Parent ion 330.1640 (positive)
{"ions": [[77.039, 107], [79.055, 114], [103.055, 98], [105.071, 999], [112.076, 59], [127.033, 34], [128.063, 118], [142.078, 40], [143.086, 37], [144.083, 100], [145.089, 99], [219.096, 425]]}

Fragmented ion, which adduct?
[M+H]+
Suggest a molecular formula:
C18H23N3OS
Precursor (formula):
C18H24N3OS+
Peak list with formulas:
219.096 C12H15N2S+, 105.071 C8H9+, 103.055 C8H7+, 79.055 C6H7+, 77.039 C6H5+
Substructure-indicative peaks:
77.039 = phenyl
Annotated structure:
Cc1ccc(Cc2sc(NC(=O)C3CCC(N)C3)nc2C)cc1
Instrument:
Bruker timsTOF Pro 2
Which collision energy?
60 eV
CCS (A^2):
185.4
